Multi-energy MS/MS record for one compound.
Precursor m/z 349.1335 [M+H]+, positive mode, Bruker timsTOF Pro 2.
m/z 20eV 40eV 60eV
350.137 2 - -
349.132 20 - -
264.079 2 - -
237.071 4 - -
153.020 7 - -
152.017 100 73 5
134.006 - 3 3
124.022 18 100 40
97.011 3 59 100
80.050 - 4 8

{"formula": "C16H20N4O3S", "name": "4-(4-cyclopropyl-1,3-thiazole-5-carbonyl)-3-[5-(propan-2-yl)-1,3,4-oxadiazol-2-yl]morpholine", "smiles": "C1(c2nnc(C(C)C)o2)COCCN1C(=O)c1scnc1C1CC1"}
